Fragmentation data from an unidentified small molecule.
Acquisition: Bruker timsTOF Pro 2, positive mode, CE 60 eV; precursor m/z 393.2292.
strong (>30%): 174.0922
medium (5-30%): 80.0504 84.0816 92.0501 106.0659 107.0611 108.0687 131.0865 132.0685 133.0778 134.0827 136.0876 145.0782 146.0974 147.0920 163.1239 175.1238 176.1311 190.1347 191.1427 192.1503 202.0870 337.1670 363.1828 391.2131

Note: [M+H]+ assumed; M = 393.2292 - 1.0073 = 392.2219 Da.
55 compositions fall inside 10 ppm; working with C23H28N4O2 (+1.8 ppm; RDBE 12).
My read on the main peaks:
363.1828 C21H23N4O2+, loss of C2H6
192.1503 C11H18N3+, loss of C12H11NO2
176.1311 C11H16N2+, loss of C12H13N2O2
175.1238 C11H15N2+, loss of C12H14N2O2
174.0922 C11H12NO+, loss of C12H17N3O
145.0782 C9H9N2+, loss of C14H20N2O2
133.0778 C8H9N2+, loss of C15H20N2O2
131.0865 C10H11+, loss of C13H18N4O2
106.0659 C7H8N+, loss of C16H21N3O2
Substructure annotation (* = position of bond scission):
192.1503 *NCc1ccnc(N2CCCCC2)c1
176.1311 *Cc1ccnc(N2CCCCC2)c1
175.1238 *Cc1ccnc(N2CCCCC2)c1
174.0922 *Cc1ccc(N2CCCC2=O)cc1
The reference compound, O=C(Cc1ccc(N2CCCC2=O)cc1)NCc1ccnc(N2CCCCC2)c1, has the formula C23H28N4O2.
